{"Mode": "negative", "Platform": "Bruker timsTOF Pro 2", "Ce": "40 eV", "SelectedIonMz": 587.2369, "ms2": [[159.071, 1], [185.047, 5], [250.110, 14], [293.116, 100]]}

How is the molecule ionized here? [2M-H]-. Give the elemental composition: C15H14N6O. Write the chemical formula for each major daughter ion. 293.116 C15H13N6O-; 185.047 C9H5N4O-. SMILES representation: O=C(Nc1cccc(-c2nnc[nH]2)c1)c1n[nH]c2c1CCC2. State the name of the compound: N-[3-(4H-1,2,4-triazol-3-yl)phenyl]-1H,4H,5H,6H-cyclopenta[c]pyrazole-3-carboxamide.
